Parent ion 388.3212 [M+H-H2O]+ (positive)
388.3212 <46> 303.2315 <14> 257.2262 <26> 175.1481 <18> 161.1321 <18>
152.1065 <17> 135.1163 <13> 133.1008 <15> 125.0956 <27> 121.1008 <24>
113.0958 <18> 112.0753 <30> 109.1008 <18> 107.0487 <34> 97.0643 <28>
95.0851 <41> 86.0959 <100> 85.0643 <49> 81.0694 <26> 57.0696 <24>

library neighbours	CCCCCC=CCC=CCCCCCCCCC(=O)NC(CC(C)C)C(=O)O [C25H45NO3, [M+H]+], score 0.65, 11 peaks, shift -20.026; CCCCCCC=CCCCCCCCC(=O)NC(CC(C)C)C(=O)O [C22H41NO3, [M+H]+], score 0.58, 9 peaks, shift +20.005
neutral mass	405.3243
candidate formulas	C25H43NO3 (+0.5 ppm), C18H43N7OS (-1.2 ppm), C20H44ClN5O (+2.6 ppm), C18H40FN7O2 (+4.3 ppm); 7 CHNOPSFCl formulas within 5 ppm
formula	C25H43NO3
precursor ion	C25H42NO2+
fragments	257.2262 C19H29+; 125.0956 C8H13O+; 112.0753 C6H10NO+; 107.0487 C7H7O+; 97.0643 C6H9O+; 95.0851 C7H11+; 86.0959 C5H12N+; 85.0643 C5H9O+
class	Piperidines / N-acylpiperidines
smiles	CCCCCC=CC(CCCCCCCC=CC=CC(=O)N1CCCCC1)OO
instrument	Orbitrap ID-X
collision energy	NCE 30%
